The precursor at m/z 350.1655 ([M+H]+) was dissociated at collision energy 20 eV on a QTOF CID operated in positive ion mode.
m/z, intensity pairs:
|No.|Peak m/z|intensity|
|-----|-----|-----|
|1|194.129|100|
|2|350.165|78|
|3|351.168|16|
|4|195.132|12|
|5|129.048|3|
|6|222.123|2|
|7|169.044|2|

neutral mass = 349.1572
formula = C16H23N5O2S
rdbe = 8
smiles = Cc1cc(CN2CCN(CC(=O)Nc3nc(C)c(C)s3)CC2)on1
